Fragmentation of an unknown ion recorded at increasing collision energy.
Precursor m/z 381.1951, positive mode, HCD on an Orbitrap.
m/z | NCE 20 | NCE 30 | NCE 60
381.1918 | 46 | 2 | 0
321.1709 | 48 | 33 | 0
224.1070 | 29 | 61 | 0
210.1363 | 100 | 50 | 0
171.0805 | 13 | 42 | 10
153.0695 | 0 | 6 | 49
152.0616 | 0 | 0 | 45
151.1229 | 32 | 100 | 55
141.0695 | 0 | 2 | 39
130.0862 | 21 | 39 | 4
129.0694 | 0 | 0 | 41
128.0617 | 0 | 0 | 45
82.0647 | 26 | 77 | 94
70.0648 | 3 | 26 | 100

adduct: [M+NH4]+
fragments: 82.0647 C5H8N+
formula: C18H25N3O3S
smiles: Cc1ccccc1-n1ncc(C(=O)N(C)CC(C)(C)S(C)(=O)=O)c1C
